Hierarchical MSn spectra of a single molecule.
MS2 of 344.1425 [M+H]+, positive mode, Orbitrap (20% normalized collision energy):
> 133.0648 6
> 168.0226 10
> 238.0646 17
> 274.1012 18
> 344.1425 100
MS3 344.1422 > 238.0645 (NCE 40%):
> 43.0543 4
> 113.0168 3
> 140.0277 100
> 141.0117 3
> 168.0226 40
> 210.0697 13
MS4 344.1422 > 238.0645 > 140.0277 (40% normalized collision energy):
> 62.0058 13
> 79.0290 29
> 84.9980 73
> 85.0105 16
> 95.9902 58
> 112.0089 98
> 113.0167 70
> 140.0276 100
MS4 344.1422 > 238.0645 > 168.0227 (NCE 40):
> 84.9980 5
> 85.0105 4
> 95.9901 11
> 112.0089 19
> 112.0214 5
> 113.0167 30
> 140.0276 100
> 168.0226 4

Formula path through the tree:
C18H22N3O2S+ -(C8H10)-> C10H12N3O2S+ -(C5H6O2)-> C5H6N3S+
C18H22N3O2S+ -(C8H10)-> C10H12N3O2S+ -(C4H6O)-> C6H6N3OS+
- Which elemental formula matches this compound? C18H21N3O2S
- Top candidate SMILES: Cc1ccc(C(=O)CSc2ccc(NC(=O)C(C)C)nn2)c(C)c1
